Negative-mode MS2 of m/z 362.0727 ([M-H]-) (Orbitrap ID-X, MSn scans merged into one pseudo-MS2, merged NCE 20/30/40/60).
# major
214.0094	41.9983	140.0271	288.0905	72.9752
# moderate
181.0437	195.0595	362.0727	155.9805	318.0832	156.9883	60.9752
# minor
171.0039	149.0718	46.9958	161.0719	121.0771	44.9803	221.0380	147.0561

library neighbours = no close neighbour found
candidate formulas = C16H20Cl2FNO3 (-1.2 ppm), C17H18ClN3O2S (-2.3 ppm), C18H19ClNO3P (+2.4 ppm), C17H15ClF5N (-3.7 ppm); 56 CHNOPSFCl formulas within 5 ppm
formula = C17H18ClN3O2S
precursor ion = C17H17ClN3O2S-
fragments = 214.0094 C9H9ClNOS-, 140.0271 C7H7ClN-, 41.9983 CNO-
smiles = Cc1c(Cl)cccc1NC(=O)CSc1nc(=O)[nH]c2c1CCCC2
